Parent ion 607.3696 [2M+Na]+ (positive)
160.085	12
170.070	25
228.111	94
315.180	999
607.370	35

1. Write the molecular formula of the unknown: C15H24N4O2
2. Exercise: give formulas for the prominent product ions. 315.180 C15H24N4NaO2+; 228.111 C11H15N3NaO+
3. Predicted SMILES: n1c(NC(=O)C(C)(C)N2CCOCC2)cc2n1CCCC2
4. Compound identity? 2-methyl-2-(morpholin-4-yl)-N-{4H,5H,6H,7H-pyrazolo[1,5-a]pyridin-2-yl}propanamide
5. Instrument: Bruker timsTOF Pro 2
6. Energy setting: 20/40/60 eV combined
7. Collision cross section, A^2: 252.8
